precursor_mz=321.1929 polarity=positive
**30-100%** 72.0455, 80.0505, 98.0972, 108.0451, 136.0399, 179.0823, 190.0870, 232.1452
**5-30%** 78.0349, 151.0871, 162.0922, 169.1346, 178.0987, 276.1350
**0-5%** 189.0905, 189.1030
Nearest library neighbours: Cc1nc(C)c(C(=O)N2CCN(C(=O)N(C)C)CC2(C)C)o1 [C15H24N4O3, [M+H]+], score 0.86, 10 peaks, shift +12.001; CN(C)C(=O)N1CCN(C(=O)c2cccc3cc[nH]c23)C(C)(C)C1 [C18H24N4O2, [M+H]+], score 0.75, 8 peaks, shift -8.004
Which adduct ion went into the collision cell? [M+H]+
Which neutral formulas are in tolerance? C13H25FN4O4 (-1.1 ppm), C16H24N4O3 (+2.4 ppm), C16H32O2S2 (+3.9 ppm), C11H24F4N4O2 (+6.5 ppm); 18 CHNOPSFCl formulas within 10 ppm
What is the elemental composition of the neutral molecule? C16H24N4O3
Structure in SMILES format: CN(C)C(=O)N1CCN(C(=O)c2ccn(C)c(=O)c2)C(C)(C)C1
Give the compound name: N,N,3,3-tetramethyl-4-(1-methyl-2-oxo-1,2-dihydropyridine-4-carbonyl)piperazine-1-carboxamide
Instrument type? Bruker timsTOF Pro 2
Collision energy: 40 eV
CCS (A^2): 173.6
